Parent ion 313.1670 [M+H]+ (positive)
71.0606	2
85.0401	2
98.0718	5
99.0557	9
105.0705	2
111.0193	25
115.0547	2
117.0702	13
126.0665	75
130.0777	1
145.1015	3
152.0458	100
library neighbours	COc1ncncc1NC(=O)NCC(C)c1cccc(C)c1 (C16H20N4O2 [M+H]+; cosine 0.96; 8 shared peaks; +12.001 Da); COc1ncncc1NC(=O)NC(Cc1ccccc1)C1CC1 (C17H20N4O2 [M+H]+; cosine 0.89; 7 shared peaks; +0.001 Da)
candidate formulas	C11H26Cl2N6 (+0.4 ppm), C17H20N4O2 (+3.5 ppm), C13H26ClFN2O3 (-6.0 ppm), C14H30ClO3P (-7.6 ppm), C15H30Cl2O2 (-8.2 ppm); 31 CHNOPSFCl formulas within 10 ppm
formula	C17H20N4O2
rdbe	10
smiles	COc1ncncc1NC(=O)NCC1(c2ccccc2C)CC1
instrument	Bruker timsTOF Pro 2
collision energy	40 eV
ccs	175.0
